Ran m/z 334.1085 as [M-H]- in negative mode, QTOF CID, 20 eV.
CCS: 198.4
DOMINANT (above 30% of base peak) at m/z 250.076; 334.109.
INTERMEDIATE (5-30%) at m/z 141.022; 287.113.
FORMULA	C15H18ClN5O2
SMILES	c1(OC2CCCC2NC(=O)c2[nH]nc(C3CC3)c2Cl)cn[nH]c1
